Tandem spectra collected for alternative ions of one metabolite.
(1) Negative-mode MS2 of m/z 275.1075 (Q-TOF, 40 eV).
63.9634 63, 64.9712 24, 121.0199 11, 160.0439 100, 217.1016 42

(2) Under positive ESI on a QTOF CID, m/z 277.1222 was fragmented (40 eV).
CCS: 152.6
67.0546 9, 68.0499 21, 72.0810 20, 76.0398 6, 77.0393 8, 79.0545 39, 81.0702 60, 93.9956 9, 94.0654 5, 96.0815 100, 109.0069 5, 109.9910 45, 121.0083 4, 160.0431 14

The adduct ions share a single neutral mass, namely 276.1148 from 275.1075 as [M-H]-; 276.1149 from 277.1222 as [M+H]+.
{"formula": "C11H20N2O4S", "fragments": "from the [M-H]- precursor, 217.1016 C9H17N2O2S-, 160.0439 C6H10NO2S-, 121.0199 C3H7NO2S-, 64.9712 HO2S-, 63.9634 O2S-", "smiles": "O=S(=O)(N(CC(=O)O)C(C)C)N1CC2CCC1C2", "name": "2-({2-azabicyclo[2.2.1]heptane-2-sulfonyl}(propan-2-yl)amino)acetic acid"}
